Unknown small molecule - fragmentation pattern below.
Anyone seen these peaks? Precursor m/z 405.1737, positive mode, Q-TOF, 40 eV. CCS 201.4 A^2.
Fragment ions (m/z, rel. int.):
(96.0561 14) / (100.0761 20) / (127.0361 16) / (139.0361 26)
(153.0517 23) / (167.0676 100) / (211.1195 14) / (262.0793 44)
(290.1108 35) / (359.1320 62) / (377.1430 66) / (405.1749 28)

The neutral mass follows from [M+H]+ as 405.1737 - 1.0073 = 404.1664 Da.
Elemental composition C20H22F2N4O3 (+1.1 ppm, RDBE 11), picked from 132 formulas within 10 ppm.
Fragment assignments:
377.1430 C18H19F2N4O3+, loss of ethylene (C2H4)
359.1320 C18H17F2N4O2+, loss of C2H6O
290.1108 C15H14F2N3O+, loss of C5H9NO2
262.0793 C13H10F2N3O+, loss of C7H13NO2
167.0676 C10H9F2+, loss of C10H14N4O3
153.0517 C9H7F2+, loss of C11H16N4O3
139.0361 C8H5F2+, loss of C12H18N4O3
Formula C20H22F2N4O3 - structure O=C(Cn1ccc(NC(=O)C2(c3ccc(F)cc3F)CCC2)n1)N1CCOCC1.
